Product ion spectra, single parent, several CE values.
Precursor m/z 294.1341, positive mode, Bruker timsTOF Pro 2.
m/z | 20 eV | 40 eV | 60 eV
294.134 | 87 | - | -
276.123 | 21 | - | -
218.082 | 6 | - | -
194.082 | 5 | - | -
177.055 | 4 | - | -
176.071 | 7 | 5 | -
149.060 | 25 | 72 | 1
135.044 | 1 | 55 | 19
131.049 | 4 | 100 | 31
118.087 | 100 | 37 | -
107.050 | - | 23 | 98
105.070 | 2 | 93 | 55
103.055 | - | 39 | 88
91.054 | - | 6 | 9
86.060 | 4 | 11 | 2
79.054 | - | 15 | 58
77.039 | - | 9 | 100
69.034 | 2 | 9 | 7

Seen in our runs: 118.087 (C5H12NO2+) tops the low-energy scan, 77.039 (C6H5+) tops the high-energy scan.
{"adduct": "[M+H]+", "formula": "C15H19NO5", "smiles": "COC1COCC1NC(=O)CCc1ccc(C(=O)O)cc1"}
